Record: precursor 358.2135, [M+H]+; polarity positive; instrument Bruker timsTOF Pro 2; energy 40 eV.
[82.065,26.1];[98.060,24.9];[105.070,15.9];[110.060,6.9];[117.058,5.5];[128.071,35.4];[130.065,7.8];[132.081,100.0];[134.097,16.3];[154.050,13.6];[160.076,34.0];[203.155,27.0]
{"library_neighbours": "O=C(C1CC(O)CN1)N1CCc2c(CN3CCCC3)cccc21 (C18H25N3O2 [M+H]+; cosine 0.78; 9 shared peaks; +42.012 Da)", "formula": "C20H27N3O3", "fragments": "160.076 C10H10NO+, 132.081 C9H10N+, 128.071 C6H10NO2+", "groups": "carboxylic acid; amide; secondary amine; tertiary amine; benzene ring; piperidine; pyrrolidine", "smiles": "O=C(O)C1CCC(C(=O)N2CCc3c(CN4CCCC4)cccc32)CN1"}
